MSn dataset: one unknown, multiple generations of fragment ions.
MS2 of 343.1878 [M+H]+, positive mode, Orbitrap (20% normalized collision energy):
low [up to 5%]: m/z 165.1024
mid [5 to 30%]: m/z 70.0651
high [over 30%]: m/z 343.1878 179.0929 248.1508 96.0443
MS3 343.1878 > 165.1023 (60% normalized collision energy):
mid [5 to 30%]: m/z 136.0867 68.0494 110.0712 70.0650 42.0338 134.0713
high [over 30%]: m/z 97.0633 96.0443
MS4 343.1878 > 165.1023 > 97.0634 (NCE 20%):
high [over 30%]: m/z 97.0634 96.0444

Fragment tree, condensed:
C17H23N6O2+ -(C8H10N4O)-> C9H13N2O+
Q: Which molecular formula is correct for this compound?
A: C17H22N6O2
Q: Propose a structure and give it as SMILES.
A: Cc1nc2n(n1)CC(NC(=O)N1CCC(Oc3ccncc3)C1)CC2
